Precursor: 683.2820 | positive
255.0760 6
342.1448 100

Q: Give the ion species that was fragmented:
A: [2M+H]+
Q: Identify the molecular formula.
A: C18H19N3O4
Q: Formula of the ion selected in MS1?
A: C36H39N6O8+
Q: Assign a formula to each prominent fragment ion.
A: 342.1448 C18H20N3O4+, 255.0760 C14H11N2O3+
Q: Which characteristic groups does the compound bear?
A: amide, benzene ring, pyridine, morpholine
Q: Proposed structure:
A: Cn1c(C(=O)Nc2ccc(C(=O)N3CCOCC3)cc2)cccc1=O
Q: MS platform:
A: Bruker timsTOF Pro 2
Q: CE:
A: 20 eV
Q: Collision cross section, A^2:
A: 252.6
